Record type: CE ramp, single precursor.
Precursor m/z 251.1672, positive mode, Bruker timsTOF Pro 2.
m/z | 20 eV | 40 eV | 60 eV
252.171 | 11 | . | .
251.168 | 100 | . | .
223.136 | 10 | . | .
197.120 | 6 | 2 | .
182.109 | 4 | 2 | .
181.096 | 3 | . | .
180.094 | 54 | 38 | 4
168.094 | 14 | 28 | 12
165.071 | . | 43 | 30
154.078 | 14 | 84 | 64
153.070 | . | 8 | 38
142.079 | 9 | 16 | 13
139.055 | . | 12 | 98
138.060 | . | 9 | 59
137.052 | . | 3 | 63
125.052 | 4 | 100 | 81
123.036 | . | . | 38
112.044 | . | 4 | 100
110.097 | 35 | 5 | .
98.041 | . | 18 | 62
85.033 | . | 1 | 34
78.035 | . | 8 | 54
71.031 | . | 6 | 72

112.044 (C5H5FN2+) becomes the base peak at high energy, while 251.168 (C13H20FN4+) holds that role at low energy.
- By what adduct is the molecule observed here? [M+H]+
- Peak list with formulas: 180.094 C9H11FN3+; 168.094 C8H11FN3+; 154.078 C7H9FN3+; 142.079 C6H9FN3+; 138.060 C7H7FN2+; 137.052 C7H6FN2+; 125.052 C6H6FN2+; 123.036 C6H4FN2+
- Elemental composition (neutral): C13H19FN4
- Annotated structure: CCc1ncnc(N2CC(NC3CCC3)C2)c1F
- Which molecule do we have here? N-cyclobutyl-1-(6-ethyl-5-fluoropyrimidin-4-yl)azetidin-3-amine
